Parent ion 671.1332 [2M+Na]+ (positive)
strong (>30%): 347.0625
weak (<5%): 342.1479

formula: C15H11F3N2O3
instrument: Bruker timsTOF Pro 2
collision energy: 20 eV
ccs: 247.7
